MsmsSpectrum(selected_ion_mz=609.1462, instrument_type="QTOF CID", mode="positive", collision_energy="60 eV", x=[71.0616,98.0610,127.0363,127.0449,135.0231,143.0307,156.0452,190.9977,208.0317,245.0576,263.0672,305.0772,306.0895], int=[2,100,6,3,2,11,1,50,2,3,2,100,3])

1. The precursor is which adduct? [2M+H]+
2. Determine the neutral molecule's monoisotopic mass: 304.0693
3. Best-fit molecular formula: C12H14F2N2O3S
4. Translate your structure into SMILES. Cc1cc(F)c(S(=O)(=O)NC2CC(=O)N(C)C2)cc1F
